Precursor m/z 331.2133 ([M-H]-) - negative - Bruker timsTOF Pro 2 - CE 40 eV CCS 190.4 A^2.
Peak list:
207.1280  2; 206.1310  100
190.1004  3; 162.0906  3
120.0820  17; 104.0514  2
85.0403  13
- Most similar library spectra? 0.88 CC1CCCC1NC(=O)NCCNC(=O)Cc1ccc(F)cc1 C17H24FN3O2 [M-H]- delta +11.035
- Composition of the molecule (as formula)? C18H28N4O2
- Fragment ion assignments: 206.1310 C11H16N3O-, 120.0820 C8H10N-, 85.0403 C3H5N2O-
- Which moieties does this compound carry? amide, primary amine, urea, benzene ring
- Which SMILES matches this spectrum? C(=O)(NCCNC(=O)NC1CCCCC1)c1ccc(C(C)N)cc1
- Substance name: 4-(1-aminoethyl)-N-{2-[(cyclohexylcarbamoyl)amino]ethyl}benzamide
